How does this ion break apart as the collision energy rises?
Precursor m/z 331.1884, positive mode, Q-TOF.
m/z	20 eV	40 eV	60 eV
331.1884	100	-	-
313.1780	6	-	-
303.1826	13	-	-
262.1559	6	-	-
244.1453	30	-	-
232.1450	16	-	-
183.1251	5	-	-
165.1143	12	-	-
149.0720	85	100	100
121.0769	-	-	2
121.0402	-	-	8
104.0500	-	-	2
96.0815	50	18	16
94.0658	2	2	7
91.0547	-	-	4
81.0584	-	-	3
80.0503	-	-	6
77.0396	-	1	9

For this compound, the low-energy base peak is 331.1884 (C16H23N6O2+) and the high-energy base peak is 149.0720 (C8H9N2O+).
Adduct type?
[M+H]+
From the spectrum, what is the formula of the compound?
C16H22N6O2
Inferred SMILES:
O=C(c1[nH]nc2c1CCCC2)N1CCCC(O)(Cn2ccnn2)C1
